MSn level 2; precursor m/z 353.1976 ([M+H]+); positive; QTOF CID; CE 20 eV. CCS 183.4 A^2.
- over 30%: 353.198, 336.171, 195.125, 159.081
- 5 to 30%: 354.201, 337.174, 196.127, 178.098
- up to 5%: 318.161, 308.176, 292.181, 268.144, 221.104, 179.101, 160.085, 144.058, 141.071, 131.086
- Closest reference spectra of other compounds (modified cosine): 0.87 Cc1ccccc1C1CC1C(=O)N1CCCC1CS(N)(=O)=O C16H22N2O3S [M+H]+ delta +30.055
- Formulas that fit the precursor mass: C17H33FO2S2 (-0.8 ppm), C20H24N4O2 (+1.1 ppm), C17H28ClF3N2 (+2.9 ppm), C10H25FN10OS (-4.1 ppm); 40 CHNOPSFCl formulas within 10 ppm
- Give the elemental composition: C20H24N4O2
- Elemental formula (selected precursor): C20H25N4O2+
- Key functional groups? amide; benzene ring; piperidine; imidazole
- Report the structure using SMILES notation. CC1C(C(=O)N2CCC(c3nc(C(N)=O)c[nH]3)CC2)C1c1ccccc1
